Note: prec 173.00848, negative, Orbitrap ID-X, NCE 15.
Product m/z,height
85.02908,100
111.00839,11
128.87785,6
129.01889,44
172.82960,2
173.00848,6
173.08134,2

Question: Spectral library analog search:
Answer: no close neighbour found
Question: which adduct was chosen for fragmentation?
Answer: [M-H]-
Question: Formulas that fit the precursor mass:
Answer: C5HF3N4 (+2.4 ppm), C4H8F2O3S (-2.7 ppm), C7H7FO2S (+3.9 ppm), C6H6O6 (-3.9 ppm)
Question: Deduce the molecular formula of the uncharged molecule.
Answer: C6H6O6
Question: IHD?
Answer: 4
Question: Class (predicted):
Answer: Tricarboxylic acids and derivatives
Question: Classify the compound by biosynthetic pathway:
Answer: Fatty acids > Fatty Acids and Conjugates
Question: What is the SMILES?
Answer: O=C(O)C(=CC(=O)O)CC(=O)O
